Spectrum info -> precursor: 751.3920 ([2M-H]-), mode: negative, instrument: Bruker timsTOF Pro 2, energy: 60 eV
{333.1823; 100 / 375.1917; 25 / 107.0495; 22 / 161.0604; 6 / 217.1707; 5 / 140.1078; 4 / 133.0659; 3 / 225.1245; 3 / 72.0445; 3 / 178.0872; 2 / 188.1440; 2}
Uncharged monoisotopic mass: 376.1998. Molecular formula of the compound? C20H28N2O5. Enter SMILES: CC(=O)N(CC(=O)O)C1CCCN(C(=O)C(C)Oc2cccc(C)c2)CC1.
